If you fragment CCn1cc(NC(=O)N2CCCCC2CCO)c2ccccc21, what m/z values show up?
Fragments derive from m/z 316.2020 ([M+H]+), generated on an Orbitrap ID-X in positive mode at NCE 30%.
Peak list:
[95.0855,2.0]; [112.1122,2.9]; [128.0707,14.4]; [130.1227,100.0]; [156.1020,7.8]; [161.1075,13.4]; [186.0791,3.3]; [187.0866,49.3]
